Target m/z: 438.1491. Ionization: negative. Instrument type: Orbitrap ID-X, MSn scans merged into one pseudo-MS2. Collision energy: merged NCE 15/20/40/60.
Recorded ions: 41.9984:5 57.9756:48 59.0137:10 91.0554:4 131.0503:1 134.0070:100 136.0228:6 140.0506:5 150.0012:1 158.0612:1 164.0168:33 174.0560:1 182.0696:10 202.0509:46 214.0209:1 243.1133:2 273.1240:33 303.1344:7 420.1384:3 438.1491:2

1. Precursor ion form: [M-H]-
2. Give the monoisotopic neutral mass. 439.1566
3. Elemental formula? C23H25N3O4S
4. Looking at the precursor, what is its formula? C23H24N3O4S-
5. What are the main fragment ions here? 303.1344 C16H19N2O4-; 273.1240 C15H17N2O3-; 202.0509 C11H8NO3-; 182.0696 C8H10N2O3-; 164.0168 C8H6NOS-; 136.0228 C7H6NS-; 134.0070 C7H4NS-; 59.0137 C2H3O2-
6. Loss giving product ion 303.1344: C7H5NS
7. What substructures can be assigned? amide; alcohol; benzene ring; pyrrolidine; thiazole
8. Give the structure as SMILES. O=C(NC(Cc1ccccc1)C(=O)N1CCCC1)C(O)C(O)c1nc2ccccc2s1
